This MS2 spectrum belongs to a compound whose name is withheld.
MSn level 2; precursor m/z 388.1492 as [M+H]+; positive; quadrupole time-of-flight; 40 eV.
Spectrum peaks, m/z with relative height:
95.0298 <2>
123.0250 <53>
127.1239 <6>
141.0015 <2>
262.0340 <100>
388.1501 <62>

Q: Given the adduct [M+H]+, what is the neutral mass? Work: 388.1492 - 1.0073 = 387.1419 Da.
Within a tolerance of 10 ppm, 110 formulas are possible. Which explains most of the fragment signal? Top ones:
C20H22FN3O2S +0.6 ppm, 100%
C10H20F3N9O2S +1.7 ppm, 100%
C17H23F2N3O3S -2.3 ppm, 100%
C15H23ClFN7S +2.8 ppm, 100%
C17H20F3N3O4 +3.4 ppm, 100%
Fragment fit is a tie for C20H22FN3O2S and C17H20F3N3O4. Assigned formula C20H22FN3O2S (+0.6 ppm, RDBE 11).
Key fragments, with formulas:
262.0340 C13H9FNO2S+, loss of C7H14N2
127.1239 C7H15N2+, loss of C13H8FNO2S
123.0250 C7H4FO+, loss of C13H19N3OS
It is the C20H22FN3O2S compound drawn as Cc1cc(NC(=O)c2cccc(F)c2)sc1C(=O)N1CC2CN(C)CC2C1.
